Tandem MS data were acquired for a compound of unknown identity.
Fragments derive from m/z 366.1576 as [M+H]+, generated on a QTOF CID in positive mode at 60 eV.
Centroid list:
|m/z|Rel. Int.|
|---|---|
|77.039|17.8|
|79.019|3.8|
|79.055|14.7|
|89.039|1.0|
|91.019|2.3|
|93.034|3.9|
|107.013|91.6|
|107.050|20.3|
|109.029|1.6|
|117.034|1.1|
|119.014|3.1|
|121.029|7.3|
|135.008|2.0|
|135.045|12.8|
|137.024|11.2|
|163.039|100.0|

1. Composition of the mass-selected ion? C19H20N5O3+
2. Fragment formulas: 163.039 C9H7O3+, 107.050 C7H7O+, 107.013 C6H3O2+
3. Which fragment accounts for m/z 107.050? C7H7O+
4. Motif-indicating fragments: 77.039 = phenyl
5. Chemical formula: C19H19N5O3
6. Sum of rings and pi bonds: 13
7. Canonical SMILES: CC(C)n1nnnc1-c1ccccc1NC(=O)c1cccc2c1OCCO2
